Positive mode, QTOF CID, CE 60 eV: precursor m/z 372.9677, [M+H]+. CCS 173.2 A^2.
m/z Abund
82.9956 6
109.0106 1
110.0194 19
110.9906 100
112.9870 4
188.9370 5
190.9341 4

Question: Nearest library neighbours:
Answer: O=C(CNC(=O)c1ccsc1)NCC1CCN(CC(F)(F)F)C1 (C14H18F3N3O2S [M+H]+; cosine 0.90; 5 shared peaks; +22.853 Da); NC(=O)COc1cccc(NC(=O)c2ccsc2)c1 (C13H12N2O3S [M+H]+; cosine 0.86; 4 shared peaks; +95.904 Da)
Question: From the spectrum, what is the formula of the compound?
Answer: C13H13BrN2O2S2
Question: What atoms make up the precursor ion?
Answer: C13H14BrN2O2S2+
Question: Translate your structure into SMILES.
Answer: O=C(CNC(=O)c1cccs1)NCCc1ccc(Br)s1
Question: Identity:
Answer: N-[2-(5-bromothiophen-2-yl)ethyl]-2-[(thiophen-2-yl)formamido]acetamide
